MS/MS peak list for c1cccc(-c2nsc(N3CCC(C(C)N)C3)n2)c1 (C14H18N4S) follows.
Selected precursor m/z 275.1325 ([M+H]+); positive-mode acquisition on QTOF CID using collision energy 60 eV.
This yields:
- 77.039 [25] (C6H5+)
- 79.055 [9] (C6H7+)
- 94.065 [8] (C6H8N+)
- 95.060 [7] (C5H7N2+)
- 103.042 [21]
- 104.050 [100]
- 107.061 [23]
- 136.022 [26]
